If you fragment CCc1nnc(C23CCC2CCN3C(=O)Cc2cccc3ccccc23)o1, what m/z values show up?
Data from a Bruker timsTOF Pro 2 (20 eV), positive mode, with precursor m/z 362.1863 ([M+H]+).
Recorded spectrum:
82.0660 5
96.0814 9 C6H10N+
113.0719 2
121.0768 3 C7H9N2+
138.1030 4 C7H12N3+
141.0706 7 C11H9+
194.1297 100 C10H16N3O+
306.1612 2 C19H20N3O+
362.1871 31 C22H24N3O2+
CCS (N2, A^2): 186.3
